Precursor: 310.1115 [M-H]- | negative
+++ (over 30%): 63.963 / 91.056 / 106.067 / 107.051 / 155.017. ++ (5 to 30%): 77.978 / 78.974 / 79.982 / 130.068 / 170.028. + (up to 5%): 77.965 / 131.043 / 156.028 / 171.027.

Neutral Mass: 311.1191
Formula: C15H21NO4S
Rdbe: 6
Groups: alcohol; sulfonamide; benzene ring
Smiles: Cc1cccc(S(=O)(=O)NC2CC(O)C23CCOCC3)c1
Instrument: Bruker timsTOF Pro 2
Collision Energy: 60 eV
Ccs: 172.5
